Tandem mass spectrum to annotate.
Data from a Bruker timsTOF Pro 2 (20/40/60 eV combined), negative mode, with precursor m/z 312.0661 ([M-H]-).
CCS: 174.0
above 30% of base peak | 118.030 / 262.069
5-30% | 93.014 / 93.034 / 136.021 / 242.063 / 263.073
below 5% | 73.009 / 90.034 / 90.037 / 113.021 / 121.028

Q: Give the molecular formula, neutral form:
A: C15H11F4NO2
Q: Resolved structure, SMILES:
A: O=C(NCc1ccc(F)cc1F)c1ccccc1OC(F)F
